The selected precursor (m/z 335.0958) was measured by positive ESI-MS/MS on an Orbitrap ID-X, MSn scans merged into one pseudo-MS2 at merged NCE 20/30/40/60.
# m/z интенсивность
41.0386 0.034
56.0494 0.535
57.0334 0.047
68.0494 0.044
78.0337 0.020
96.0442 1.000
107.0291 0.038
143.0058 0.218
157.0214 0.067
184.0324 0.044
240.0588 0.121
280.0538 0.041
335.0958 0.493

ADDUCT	[M+H]+
FORMULA	C17H16ClFN2O2
SMILES	O=C(CCc1ccc(F)c(Cl)c1)N1CC(Oc2ccncc2)C1
